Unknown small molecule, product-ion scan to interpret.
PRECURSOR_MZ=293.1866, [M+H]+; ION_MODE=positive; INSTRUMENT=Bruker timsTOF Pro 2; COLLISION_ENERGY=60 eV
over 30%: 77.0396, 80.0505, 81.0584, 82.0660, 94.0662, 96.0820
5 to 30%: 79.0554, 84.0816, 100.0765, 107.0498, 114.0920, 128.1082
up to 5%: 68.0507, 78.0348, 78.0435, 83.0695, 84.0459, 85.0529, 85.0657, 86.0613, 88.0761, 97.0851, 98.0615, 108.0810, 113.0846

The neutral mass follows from [M+H]+ as 293.1866 - 1.0073 = 292.1793 Da.
Entry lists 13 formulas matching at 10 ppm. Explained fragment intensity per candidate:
C9H24N8OS -0.2 ppm, 81%
C16H24N2O3 +2.2 ppm, 99%
C10H25N6O2P +5.7 ppm, 82%
C14H21FN6 -6.3 ppm, 87%
C9H21FN8O2 +7.4 ppm, 82%
m/z 128.1082 -> C7H14NO+ (from C16H24N2O3); no match within C14H21FN6.
C16H24N2O3 is favoured by the fragmentation data (+2.2 ppm; RDBE 6).
Here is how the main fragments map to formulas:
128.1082 C7H14NO+, loss of C9H11NO2
114.0920 C6H12NO+, loss of C10H13NO2
96.0820 C6H10N+, loss of C10H15NO3
94.0662 C6H8N+, loss of C10H17NO3
82.0660 C5H8N+, loss of C11H17NO3
81.0584 C5H7N+, loss of C11H18NO3
80.0505 C5H6N+, loss of C11H19NO3
79.0554 C6H7+, loss of C10H18N2O3
77.0396 C6H5+, loss of C10H20N2O3; phenyl
So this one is N-{[(2S,4S)-4-methoxy-1-methylpyrrolidin-2-yl]methyl}-N-methyl-2-phenoxyacetamide, C16H24N2O3, with SMILES COC1CC(CN(C)C(=O)COc2ccccc2)N(C)C1.
